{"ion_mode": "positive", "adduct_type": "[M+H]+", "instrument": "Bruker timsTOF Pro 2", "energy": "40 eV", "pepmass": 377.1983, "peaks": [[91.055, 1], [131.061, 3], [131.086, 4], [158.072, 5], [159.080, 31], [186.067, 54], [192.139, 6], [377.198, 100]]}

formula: C22H24N4O2
name: 1-[2-(2-phenylethyl)morpholin-4-yl]-2-[4-(4H-1,2,4-triazol-4-yl)phenyl]ethan-1-one
smiles: O=C(Cc1ccc(-n2cnnc2)cc1)N1CCOC(CCc2ccccc2)C1
